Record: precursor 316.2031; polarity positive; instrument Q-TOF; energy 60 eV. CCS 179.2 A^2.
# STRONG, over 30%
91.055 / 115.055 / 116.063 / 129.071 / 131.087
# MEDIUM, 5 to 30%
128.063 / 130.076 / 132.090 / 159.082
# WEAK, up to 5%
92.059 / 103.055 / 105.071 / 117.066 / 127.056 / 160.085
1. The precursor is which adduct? [M+H]+
2. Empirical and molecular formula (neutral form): C18H25N3O2
3. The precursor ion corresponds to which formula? C18H26N3O2+
4. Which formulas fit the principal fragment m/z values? 131.087 C10H11+; 129.071 C10H9+; 116.063 C9H8+; 115.055 C9H7+; 91.055 C7H7+
5. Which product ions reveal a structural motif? 91.055 = benzyl/tropylium
6. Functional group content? amide; urea; benzene ring; piperidine
7. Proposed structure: CNC(=O)NC1CCN(C(=O)c2ccc(C)c3c2CCC3)CC1
